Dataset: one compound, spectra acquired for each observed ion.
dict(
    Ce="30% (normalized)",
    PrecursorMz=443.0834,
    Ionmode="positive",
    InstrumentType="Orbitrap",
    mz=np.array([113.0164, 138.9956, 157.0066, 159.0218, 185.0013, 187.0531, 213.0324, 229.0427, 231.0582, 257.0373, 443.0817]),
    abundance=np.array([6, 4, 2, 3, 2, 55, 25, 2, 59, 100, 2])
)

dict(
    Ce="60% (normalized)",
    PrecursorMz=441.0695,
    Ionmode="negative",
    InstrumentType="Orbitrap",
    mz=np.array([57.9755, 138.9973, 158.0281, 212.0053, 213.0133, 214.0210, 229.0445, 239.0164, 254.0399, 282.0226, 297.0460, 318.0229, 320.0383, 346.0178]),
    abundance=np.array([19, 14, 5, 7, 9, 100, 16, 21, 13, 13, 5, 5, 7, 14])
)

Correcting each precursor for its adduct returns 442.0761 from 443.0834 as [M+H]+, 442.0768 from 441.0695 as [M-H]-.
1. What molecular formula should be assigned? C20H18N4O4S2
2. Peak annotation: from the [M-H]- precursor, 254.0399 C13H8N3OS-, 229.0445 C12H9N2OS-, 213.0133 C11H5N2OS-, 158.0281 C6H8NO2S-, 138.9973 C5H3N2OS-
3. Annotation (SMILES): CCOC(=O)Cc1csc(NC(=O)c2sc3nc4ccc(OC)cc4cc3c2N)n1
